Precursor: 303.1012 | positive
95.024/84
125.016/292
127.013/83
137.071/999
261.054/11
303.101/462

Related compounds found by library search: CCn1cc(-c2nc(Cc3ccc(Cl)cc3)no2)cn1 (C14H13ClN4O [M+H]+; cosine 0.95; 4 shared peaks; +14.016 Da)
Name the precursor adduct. [M+H]+
Formula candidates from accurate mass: C15H15ClN4O (+1.6 ppm), C13H19O6P (+6.6 ppm), C10H21ClFN2O3P (-7.7 ppm); 58 CHNOPSFCl formulas within 10 ppm
Top-ranked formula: C15H15ClN4O
For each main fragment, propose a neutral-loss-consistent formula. 125.016 C7H6Cl+
Which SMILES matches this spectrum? C(CC)n1cc(-c2nc(Cc3ccccc3Cl)no2)cn1
Instrument: Bruker timsTOF Pro 2
CE: 20 eV
Collision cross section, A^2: 170.1
